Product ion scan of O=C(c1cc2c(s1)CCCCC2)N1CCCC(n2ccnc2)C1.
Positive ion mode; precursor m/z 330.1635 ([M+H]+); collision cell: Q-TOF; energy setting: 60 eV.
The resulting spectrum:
TALL [above 30% of base peak]: 179.053 [C10H11OS+]
MEDIUM [5-30%]: 115.055 / 117.070 / 181.050
SHORT [below 5%]: 79.055 / 91.055 / 93.070 / 97.011 [C5H5S+] / 123.027 [C7H7S+] / 125.006 [C6H5OS+] / 151.058 [C9H11S+]
Ion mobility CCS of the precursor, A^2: 185.4
